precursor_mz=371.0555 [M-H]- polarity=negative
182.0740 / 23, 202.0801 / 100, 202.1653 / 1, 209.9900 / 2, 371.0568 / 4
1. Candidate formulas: C15H15ClF2N4OS (+1.2 ppm), C19H13FO7 (-4.7 ppm), C11H21Cl2F3N2O2S (-6.8 ppm), C14H23Cl2O5P (-8.7 ppm); 174 CHNOPSFCl formulas within 10 ppm
2. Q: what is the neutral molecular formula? C15H15ClF2N4OS
3. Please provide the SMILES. O=C(Nc1nc(-c2ccccc2Cl)ns1)N1CCCC(F)(F)CC1
4. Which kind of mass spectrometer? Bruker timsTOF Pro 2
5. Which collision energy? 40 eV
6. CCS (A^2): 186.2
